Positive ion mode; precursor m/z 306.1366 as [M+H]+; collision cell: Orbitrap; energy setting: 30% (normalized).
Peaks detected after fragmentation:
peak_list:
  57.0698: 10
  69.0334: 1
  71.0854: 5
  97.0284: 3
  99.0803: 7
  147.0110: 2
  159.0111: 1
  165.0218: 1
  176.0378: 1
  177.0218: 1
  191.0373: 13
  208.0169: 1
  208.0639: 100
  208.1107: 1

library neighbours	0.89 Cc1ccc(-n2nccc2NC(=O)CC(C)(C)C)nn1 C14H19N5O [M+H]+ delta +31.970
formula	C13H23NO5S
fragments	208.0639 C7H14NO4S+, 191.0373 C7H11O4S+, 99.0803 C6H11O+, 71.0854 C5H11+, 57.0698 C4H9+
rdbe	3
groups	ester; amide; sulfone; methoxy
smiles	COC(=O)C1(CNC(=O)CC(C)(C)C)CC1S(C)(=O)=O
